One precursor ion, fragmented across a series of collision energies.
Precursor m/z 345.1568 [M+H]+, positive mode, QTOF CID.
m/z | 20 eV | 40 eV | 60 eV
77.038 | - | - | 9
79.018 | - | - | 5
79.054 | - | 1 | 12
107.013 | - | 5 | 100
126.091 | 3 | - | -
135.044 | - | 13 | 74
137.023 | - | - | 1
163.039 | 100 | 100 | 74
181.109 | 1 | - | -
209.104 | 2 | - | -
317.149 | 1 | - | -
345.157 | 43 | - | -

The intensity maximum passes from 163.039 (C9H7O3+) at low energy to 107.013 (C6H3O2+) at high energy.
Q: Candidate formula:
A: C17H20N4O4
Q: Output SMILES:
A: C1(c2cn(C)nn2)CN(C(=O)c2ccc3c(c2)OCCO3)CC1OC
